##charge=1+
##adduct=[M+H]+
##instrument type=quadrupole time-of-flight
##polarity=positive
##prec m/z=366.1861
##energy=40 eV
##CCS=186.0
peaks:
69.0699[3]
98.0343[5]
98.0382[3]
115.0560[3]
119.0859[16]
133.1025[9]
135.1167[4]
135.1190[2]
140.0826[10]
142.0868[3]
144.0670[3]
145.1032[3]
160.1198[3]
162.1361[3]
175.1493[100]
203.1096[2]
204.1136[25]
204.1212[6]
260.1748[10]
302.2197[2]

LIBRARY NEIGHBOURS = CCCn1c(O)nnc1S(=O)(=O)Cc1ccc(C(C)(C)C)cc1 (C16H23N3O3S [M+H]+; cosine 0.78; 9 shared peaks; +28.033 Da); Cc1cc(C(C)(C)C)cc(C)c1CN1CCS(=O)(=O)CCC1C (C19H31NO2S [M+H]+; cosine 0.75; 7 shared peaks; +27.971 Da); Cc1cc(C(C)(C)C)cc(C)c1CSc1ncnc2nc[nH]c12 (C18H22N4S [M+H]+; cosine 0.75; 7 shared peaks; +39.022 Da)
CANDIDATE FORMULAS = C15H25F6NO2 (-0.3 ppm), C16H32NO4PS (-0.4 ppm), C17H32ClNO3S (-0.9 ppm), C10H23F4N7O3 (-2.8 ppm), C18H27N3O3S (+4.1 ppm); 48 CHNOPSFCl formulas within 10 ppm
FORMULA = C18H27N3O3S
FRAGMENTS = 175.1493 C13H19+; 119.0859 C9H11+; 98.0343 C3H4N3O+
RDBE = 7
SMILES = CCCn1c(O)nnc1S(=O)(=O)Cc1c(C)cc(C(C)(C)C)cc1C
